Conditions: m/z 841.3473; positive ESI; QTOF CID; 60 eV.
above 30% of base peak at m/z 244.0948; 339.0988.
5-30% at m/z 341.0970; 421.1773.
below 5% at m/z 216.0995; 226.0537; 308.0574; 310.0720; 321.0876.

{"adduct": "[2M+H]+", "neutral_mass": "420.1694", "formula": "C19H27F3N2O3S", "precursor_ion": "C38H55F6N4O6S2+", "groups": "amide; sulfonamide; benzene ring; trifluoromethyl", "smiles": "CNS(=O)(=O)c1cc(C(=O)N(CCC(F)(F)F)C2CCCCC2)cc(C)c1C"}
